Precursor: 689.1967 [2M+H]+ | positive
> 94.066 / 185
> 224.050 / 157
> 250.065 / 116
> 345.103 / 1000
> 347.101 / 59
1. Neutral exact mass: 344.0943
2. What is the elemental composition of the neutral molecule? C16H16N4O3S
3. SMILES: Cc1oc(C(N)=O)cc1-c1csc(NC(=O)C(C)n2cccc2)n1
4. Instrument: Bruker timsTOF Pro 2
5. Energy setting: stepped 20/40/60 eV
6. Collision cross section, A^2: 250.1
